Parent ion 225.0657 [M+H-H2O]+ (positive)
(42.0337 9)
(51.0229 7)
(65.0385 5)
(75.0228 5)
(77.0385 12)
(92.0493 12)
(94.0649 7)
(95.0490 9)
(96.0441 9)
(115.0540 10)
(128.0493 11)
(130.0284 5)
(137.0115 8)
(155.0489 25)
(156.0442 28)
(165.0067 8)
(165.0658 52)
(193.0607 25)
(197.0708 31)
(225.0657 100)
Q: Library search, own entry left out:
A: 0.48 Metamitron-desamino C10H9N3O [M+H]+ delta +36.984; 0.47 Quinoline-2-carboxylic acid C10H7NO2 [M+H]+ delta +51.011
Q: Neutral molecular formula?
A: C13H10N2O3
Q: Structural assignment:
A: c1(-c2coc3ccccc23)nn(C)cc1C(=O)O
Q: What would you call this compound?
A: 3-(1-benzofuran-3-yl)-1-methyl-1H-pyrazole-4-carboxylic acid
Q: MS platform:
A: Orbitrap ID-X, MSn scans merged into one pseudo-MS2
Q: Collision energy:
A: stepped or merged NCE 20/40/45/60
